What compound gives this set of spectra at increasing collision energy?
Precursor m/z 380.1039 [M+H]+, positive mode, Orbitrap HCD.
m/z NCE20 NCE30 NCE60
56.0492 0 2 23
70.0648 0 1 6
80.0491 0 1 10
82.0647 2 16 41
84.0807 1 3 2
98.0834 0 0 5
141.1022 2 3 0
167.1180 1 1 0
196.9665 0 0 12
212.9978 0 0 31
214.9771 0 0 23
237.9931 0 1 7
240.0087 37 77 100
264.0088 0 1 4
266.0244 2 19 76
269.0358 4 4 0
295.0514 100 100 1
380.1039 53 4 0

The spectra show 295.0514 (C13H13Cl2N4+) as the strongest signal at low energy, with 240.0087 (C10H8Cl2N3+) taking its place at high energy.
Fragments: 295.0514 C13H13Cl2N4+; 266.0244 C12H10Cl2N3+; 240.0087 C10H8Cl2N3+; 196.9665 C8H3Cl2N2+; 82.0647 C5H8N+; 56.0492 C3H6N+
Formula: C17H19Cl2N5O
Smiles: O=C(CN1CCN(c2cnc3cc(Cl)c(Cl)cc3n2)CC1)NC1CC1
